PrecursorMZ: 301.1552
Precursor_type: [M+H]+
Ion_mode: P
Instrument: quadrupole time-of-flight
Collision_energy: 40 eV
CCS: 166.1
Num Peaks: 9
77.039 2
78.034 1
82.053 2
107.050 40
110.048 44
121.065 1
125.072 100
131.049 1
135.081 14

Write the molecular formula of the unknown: C17H20N2O3
What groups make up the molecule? amide; methoxy; benzene ring; pyridine
Molecular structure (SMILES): CCOc1ccc(CCC(=O)Nc2ncccc2OC)cc1
Title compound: 3-(4-ethoxyphenyl)-N-(3-methoxypyridin-2-yl)propanamide
